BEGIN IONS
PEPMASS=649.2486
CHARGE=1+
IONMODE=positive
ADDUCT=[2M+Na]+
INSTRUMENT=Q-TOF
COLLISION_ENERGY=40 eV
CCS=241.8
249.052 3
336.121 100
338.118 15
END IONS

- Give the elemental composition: C13H20ClN5O2
- Formula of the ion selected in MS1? C26H40Cl2N10NaO4+
- What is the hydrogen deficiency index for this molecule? 6
